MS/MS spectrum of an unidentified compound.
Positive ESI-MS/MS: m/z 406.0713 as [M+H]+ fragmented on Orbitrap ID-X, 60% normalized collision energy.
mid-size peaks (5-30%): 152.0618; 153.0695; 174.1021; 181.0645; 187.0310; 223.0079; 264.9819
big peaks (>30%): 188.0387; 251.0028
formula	C19H17Cl2N3O3
name	Difenoconazole
smiles	CC1COC(Cn2cncn2)(c2ccc(Oc3ccc(Cl)cc3)cc2Cl)O1
